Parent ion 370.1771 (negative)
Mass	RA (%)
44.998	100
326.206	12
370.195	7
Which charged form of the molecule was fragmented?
[M+HCOO]-
Possible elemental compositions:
C19H23N3O2 (-0.4 ppm), C9H21F2N9O2 (+0.8 ppm), C16H27ClF3N (+1.5 ppm), C12H23N9S (-2.5 ppm), C16H24FN3O3 (-3.9 ppm); 13 CHNOPSFCl formulas within 5 ppm
Empirical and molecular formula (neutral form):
C19H23N3O2
Predicted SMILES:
CC(C)(C)c1ccc(C(=O)NCCNC(=O)c2ccccn2)cc1
Which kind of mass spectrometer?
Orbitrap ID-X
Energy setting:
NCE 20
